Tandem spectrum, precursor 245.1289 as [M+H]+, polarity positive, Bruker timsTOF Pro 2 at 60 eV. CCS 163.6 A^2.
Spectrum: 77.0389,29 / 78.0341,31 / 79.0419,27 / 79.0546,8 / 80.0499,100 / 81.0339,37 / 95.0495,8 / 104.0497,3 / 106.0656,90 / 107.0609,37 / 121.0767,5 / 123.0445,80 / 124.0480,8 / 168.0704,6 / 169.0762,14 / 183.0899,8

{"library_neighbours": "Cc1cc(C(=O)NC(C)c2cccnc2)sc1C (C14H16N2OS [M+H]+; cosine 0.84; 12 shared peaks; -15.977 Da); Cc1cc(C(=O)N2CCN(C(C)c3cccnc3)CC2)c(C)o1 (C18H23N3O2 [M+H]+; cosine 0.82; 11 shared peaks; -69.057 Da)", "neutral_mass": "244.1212", "formula": "C14H16N2O2", "groups": "amide; pyridine; furan", "smiles": "O=C(NC(C)c1cccnc1)c1cc(C)oc1C"}
